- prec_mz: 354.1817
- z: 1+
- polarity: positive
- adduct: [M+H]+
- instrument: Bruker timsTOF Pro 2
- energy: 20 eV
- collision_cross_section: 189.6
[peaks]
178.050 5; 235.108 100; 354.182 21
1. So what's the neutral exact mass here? 353.1739
2. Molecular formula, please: C20H23N3O3
3. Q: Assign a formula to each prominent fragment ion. 235.108 C12H15N2O3+; 178.050 C9H8NO3+
4. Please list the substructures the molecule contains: amide, aniline nitrogen, benzene ring
5. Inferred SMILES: CC(CNC(=O)c1cccc(OCC(N)=O)c1)N1CCc2ccccc21
6. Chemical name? 3-(carbamoylmethoxy)-N-[2-(2,3-dihydro-1H-indol-1-yl)propyl]benzamide
